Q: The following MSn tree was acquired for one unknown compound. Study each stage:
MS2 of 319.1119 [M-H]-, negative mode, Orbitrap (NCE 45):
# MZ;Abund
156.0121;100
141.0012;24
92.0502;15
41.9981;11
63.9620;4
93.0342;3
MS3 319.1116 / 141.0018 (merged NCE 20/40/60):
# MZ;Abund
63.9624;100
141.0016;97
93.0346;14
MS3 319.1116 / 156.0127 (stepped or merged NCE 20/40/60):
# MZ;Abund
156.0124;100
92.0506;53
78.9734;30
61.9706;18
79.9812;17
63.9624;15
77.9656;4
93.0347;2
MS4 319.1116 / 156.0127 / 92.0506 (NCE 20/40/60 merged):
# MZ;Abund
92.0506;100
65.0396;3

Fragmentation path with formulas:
C16H19N2O3S-, minus C10H14N2O gives C6H5O2S-
C16H19N2O3S-, minus C10H13NO gives C6H6NO2S-, minus O2S gives C6H6N-
Formula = C16H20N2O3S
Smiles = Cc1c(C2CCCCC2)noc1NS(=O)(=O)c1ccccc1
